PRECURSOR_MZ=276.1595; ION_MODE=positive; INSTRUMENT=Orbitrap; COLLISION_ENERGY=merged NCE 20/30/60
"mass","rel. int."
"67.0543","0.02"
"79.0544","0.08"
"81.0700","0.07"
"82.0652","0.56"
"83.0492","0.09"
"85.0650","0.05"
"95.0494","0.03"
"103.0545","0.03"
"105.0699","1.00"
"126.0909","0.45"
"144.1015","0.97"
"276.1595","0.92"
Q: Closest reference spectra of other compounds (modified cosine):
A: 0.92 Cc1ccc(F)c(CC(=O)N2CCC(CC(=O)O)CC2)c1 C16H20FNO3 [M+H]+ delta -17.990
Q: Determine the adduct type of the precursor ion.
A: [M+H]+
Q: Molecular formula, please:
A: C16H21NO3
Q: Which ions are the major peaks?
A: 144.1015 C7H14NO2+, 126.0909 C7H12NO+, 105.0699 C8H9+, 83.0492 C5H7O+, 82.0652 C5H8N+
Q: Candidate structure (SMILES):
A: Cc1ccccc1CC(=O)N1CCC(CC(=O)O)CC1
